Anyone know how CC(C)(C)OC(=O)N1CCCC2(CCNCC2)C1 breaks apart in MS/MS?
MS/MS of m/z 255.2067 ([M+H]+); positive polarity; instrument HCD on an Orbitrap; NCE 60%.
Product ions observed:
strong (>30%): 57.0696 [C4H9+] 67.0539 [C5H7+] 109.1010 [C8H13+] 126.1276 [C8H16N+] 138.1277 [C9H16N+] 155.1543 [C9H19N2+]
medium (5-30%): 70.0648 [C4H8N+] 110.0962 [C7H12N+]
